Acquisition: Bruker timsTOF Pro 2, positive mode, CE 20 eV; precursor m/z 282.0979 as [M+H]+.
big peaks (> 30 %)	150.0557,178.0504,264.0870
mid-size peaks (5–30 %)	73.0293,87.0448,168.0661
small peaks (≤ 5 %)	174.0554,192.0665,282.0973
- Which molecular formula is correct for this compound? C13H15NO6
- Give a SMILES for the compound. COc1ccc(NC(=O)C2COCCO2)c(C(=O)O)c1
- Putative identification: 2-(1,4-dioxane-2-amido)-5-methoxybenzoic acid
